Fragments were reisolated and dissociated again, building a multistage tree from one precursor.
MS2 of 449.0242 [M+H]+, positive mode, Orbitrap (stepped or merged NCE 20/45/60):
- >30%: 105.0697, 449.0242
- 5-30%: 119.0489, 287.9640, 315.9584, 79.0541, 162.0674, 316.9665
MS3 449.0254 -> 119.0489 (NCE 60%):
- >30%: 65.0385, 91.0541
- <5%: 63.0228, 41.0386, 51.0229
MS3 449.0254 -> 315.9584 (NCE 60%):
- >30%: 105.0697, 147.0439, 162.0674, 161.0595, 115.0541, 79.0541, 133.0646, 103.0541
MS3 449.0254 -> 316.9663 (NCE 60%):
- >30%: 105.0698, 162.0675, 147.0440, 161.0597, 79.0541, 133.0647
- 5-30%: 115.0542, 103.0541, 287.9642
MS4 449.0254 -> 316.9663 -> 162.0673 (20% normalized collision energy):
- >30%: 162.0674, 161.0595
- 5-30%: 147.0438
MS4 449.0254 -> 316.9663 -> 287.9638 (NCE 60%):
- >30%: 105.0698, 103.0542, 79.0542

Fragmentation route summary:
C20H18IO4+ -(C12H11IO3)-> C8H7O+
C20H18IO4+ -(C9H9O)-> C11H9IO3+
C20H18IO4+ -(C9H8O)-> C11H10IO3+ -(CIO)-> C10H10O2+
C20H18IO4+ -(C9H8O)-> C11H10IO3+ -(CHO)-> C10H9IO2+
1. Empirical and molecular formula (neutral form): C20H17IO4
2. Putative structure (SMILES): Cc1ccc(C(=O)COc2ccc3c(C)c(C)c(=O)oc3c2I)cc1
